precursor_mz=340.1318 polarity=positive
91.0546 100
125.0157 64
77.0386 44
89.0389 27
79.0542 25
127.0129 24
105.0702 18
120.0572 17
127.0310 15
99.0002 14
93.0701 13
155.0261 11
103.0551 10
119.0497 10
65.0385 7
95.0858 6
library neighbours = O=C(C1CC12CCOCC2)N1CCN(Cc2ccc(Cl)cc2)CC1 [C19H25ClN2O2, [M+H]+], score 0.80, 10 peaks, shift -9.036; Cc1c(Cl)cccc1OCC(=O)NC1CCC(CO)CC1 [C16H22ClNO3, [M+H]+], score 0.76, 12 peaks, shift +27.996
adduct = [M+H]+
formula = C17H22ClNO4
fragments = 127.0310 C7H8Cl+, 125.0157 C7H6Cl+, 105.0702 C8H9+, 99.0002 C5H4Cl+, 91.0546 C7H7+, 89.0389 C7H5+, 79.0542 C6H7+, 77.0386 C6H5+
smiles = Cc1ccc(Cl)c(OCC(=O)NC2CC(O)C23CCOCC3)c1
instrument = Bruker timsTOF Pro 2
collision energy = 60 eV
ccs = 177.4
